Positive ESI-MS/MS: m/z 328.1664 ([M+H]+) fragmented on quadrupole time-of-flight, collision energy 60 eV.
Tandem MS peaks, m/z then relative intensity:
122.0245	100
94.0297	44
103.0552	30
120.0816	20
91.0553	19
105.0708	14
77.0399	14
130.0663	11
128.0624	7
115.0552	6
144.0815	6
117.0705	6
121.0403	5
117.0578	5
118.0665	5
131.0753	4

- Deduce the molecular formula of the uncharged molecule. C18H21N3O3
- Deduced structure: O=C(NC(CN1CCOCC1)c1ccccc1)c1ccc(O)nc1
- What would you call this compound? 6-hydroxy-N-[2-(morpholin-4-yl)-1-phenylethyl]pyridine-3-carboxamide
